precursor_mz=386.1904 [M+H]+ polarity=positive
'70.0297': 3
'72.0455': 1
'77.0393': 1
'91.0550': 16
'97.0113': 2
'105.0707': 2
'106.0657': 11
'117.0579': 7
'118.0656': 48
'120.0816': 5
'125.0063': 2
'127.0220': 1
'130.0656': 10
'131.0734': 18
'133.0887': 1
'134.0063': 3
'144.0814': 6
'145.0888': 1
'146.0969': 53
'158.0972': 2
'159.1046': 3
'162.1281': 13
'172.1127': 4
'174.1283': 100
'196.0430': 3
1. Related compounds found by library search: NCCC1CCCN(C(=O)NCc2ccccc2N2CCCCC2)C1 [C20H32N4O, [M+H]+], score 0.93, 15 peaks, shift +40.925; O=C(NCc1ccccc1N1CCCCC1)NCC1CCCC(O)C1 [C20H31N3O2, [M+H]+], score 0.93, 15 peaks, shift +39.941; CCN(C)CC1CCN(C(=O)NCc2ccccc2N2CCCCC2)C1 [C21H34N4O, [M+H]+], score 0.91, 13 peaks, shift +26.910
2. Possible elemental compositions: C21H27N3O2S (+1.9 ppm), C13H23N9O5 (+2.4 ppm), C11H25F2N9O2S (+2.9 ppm), C9H24F5N9S (+9.3 ppm), C17H28F4NO2P (+9.7 ppm); 73 CHNOPSFCl formulas within 10 ppm
3. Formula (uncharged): C21H27N3O2S
4. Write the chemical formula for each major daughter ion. 174.1283 C12H16N+; 162.1281 C11H16N+; 146.0969 C10H12N+; 131.0734 C9H9N+; 130.0656 C9H8N+; 118.0656 C8H8N+; 106.0657 C7H8N+; 91.0550 C7H7+
5. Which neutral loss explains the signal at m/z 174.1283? C9H12N2O2S
6. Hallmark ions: 91.0550 = benzyl/tropylium
7. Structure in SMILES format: O=C(NCc1ccccc1N1CCCCC1)N1CCOC(c2ccsc2)C1
8. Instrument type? Bruker timsTOF Pro 2
9. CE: 60 eV
10. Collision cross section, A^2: 194.7
